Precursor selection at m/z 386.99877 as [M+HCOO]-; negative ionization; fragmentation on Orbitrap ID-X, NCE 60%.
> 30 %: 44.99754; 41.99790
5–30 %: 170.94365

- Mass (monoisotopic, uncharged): 342.0004
- Predicted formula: C16H11BrN2O2
- Exercise: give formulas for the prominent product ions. 41.99790 CNO-
- Characteristic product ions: 41.99790 = cyanate
- Output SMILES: NC(=O)c1cc(Oc2ccc(Br)cc2)nc2ccccc12
